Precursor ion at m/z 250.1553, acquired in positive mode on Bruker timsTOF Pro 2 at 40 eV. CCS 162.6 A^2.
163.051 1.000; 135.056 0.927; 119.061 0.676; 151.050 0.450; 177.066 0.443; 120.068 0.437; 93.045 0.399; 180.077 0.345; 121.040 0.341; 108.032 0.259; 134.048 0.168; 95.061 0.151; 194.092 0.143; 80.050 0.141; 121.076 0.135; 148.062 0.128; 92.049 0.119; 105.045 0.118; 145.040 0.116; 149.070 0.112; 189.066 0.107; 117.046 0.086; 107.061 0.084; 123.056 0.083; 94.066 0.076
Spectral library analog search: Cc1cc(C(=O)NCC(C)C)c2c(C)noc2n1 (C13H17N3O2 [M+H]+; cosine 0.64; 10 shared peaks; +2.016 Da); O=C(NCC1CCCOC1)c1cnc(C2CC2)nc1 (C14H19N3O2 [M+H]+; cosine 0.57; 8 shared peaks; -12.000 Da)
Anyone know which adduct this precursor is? [M+H]+
How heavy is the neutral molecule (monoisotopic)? 249.1477
Formula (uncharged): C13H19N3O2
Product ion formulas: 177.066 C9H9N2O2+, 163.051 C8H7N2O2+, 151.050 C7H7N2O2+, 135.056 C7H7N2O+, 119.061 C7H7N2+
Predicted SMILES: COc1ncc(NC(C)CC2CC2)cc1C(N)=O
